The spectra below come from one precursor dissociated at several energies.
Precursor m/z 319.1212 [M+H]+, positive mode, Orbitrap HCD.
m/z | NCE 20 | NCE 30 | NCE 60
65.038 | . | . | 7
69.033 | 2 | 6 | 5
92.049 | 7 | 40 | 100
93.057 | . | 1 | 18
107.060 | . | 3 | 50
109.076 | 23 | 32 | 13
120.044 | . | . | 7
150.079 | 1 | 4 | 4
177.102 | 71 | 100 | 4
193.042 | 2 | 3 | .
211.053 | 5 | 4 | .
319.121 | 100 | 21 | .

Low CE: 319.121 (C17H20ClN2O2+) most intense. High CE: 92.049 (C6H6N+) most intense.
{"fragments": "177.102 C10H13N2O+, 109.076 C6H9N2+, 107.060 C6H7N2+, 93.057 C6H7N+, 92.049 C6H6N+", "formula": "C17H19ClN2O2", "smiles": "Cc1cc(Cl)ccc1OCCCC(=O)NCc1cccnc1", "name": "4-(4-chloro-2-methylphenoxy)-N-(pyridin-3-ylmethyl)butanamide"}
